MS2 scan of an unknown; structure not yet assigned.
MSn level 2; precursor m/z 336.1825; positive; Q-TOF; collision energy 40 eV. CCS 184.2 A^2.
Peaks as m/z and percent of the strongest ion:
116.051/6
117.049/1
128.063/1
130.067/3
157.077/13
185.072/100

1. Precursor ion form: [M+H]+
2. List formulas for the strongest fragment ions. 185.072 C11H9N2O+; 157.077 C10H9N2+; 116.051 C8H6N+
3. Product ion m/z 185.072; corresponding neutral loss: C8H13N3
4. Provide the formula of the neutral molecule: C19H21N5O
5. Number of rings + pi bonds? 12
6. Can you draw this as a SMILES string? Cc1ccnn1-c1ccc(C(=O)N2CCCC(n3cccn3)C2)cc1
